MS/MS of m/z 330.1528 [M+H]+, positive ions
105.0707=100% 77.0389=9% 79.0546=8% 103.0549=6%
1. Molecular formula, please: C19H23NO2S
2. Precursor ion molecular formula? C19H24NO2S+
3. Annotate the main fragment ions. 105.0707 C8H9+, 103.0549 C8H7+, 79.0546 C6H7+, 77.0389 C6H5+
4. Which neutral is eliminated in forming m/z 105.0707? C11H15NO2S
5. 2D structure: Cc1ccc(CS(=O)CC(=O)NCCc2ccccc2C)cc1
6. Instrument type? Bruker timsTOF Pro 2
7. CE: stepped 20/40/60 eV
8. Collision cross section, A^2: 174.9
